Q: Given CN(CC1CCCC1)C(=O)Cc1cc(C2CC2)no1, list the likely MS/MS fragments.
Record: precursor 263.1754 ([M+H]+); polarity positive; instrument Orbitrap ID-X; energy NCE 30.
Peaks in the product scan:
41.0384  0.11 C3H5+
55.0540  0.29 C4H7+
56.0492  0.16 C3H6N+
70.0648  0.72 C4H8N+
83.0851  1.00 C6H11+
108.0440  0.59 C6H6NO+
114.0546  0.15
114.1274  0.17 C7H16N+
138.1274  0.19 C9H16N+
140.1067  0.10 C8H14NO+
196.1330  0.07
263.1755  0.20 C15H23N2O2+
